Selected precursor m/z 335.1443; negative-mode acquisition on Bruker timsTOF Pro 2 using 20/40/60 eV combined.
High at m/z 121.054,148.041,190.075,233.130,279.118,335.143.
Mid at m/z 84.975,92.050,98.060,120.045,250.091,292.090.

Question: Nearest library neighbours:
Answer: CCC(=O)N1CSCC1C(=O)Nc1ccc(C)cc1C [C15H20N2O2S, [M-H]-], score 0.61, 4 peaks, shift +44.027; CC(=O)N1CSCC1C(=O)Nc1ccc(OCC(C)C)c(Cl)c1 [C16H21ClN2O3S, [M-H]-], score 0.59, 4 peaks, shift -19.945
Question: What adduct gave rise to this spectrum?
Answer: [M-H]-
Question: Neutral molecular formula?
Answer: C17H24N2O3S
Question: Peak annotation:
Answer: 292.090 C14H16N2O3S-; 279.118 C14H19N2O2S-; 250.091 C13H16NO2S-; 233.130 C13H17N2O2-; 148.041 C8H6NO2-; 121.054 C7H7NO-; 120.045 C7H6NO-; 98.060 C5H8NO-
Question: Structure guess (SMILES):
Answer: CCC(=O)N1CSCC1C(=O)Nc1ccc(OC(C)C)cc1C
